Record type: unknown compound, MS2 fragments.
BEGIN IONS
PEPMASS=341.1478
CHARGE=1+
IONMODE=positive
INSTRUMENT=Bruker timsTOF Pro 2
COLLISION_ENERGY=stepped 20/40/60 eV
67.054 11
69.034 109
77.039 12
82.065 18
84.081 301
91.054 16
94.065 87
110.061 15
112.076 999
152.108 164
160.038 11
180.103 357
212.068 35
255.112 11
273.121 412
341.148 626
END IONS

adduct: [M+H]+
formula: C17H19F3N2O2
smiles: O=C(Nc1cccc(C(F)(F)F)c1)C1CCN(C(=O)C2CC2)CC1
name: 1-cyclopropanecarbonyl-N-[3-(trifluoromethyl)phenyl]piperidine-4-carboxamide
